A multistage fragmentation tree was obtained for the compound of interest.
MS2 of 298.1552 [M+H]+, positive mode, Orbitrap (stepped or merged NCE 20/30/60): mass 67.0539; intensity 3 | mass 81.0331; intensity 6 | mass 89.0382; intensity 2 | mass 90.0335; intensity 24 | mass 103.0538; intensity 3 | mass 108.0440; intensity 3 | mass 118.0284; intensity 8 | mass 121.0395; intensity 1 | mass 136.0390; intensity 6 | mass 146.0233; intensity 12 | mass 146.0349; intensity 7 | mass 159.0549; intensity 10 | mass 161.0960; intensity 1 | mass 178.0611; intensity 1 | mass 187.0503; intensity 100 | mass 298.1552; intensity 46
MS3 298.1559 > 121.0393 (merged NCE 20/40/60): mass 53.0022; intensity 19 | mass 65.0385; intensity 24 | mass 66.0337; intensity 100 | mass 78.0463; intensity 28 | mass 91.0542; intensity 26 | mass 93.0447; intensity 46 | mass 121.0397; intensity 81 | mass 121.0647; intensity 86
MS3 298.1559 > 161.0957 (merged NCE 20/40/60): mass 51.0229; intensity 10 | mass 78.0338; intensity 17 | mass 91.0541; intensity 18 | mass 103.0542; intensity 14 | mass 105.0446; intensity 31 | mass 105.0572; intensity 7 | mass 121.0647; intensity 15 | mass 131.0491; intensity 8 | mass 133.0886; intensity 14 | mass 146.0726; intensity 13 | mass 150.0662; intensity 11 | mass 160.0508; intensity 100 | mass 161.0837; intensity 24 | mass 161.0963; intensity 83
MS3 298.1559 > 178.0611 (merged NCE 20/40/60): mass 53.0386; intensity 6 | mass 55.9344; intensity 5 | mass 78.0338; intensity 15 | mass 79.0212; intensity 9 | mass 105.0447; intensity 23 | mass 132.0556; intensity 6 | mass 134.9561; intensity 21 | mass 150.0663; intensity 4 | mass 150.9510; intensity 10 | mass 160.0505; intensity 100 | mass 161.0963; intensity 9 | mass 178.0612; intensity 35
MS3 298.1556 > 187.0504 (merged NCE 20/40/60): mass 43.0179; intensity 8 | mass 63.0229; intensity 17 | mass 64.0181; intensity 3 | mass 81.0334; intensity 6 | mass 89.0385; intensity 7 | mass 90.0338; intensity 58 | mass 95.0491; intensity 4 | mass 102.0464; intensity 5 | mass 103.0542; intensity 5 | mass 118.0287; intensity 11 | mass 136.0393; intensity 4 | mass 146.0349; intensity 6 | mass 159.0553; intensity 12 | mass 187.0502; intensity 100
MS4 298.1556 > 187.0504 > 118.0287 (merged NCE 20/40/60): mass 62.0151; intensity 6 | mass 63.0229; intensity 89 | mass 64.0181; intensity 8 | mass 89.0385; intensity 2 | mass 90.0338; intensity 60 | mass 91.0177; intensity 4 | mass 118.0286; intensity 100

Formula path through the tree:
C17H20N3O2+ -(C7H13N)-> C10H7N2O2+ -(C3H3NO)-> C7H4NO+
- Elemental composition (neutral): C17H19N3O2
- Can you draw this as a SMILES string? Cc1nnc(-c2ccc(C(=O)N3CCC(C4CC4)C3)cc2)o1
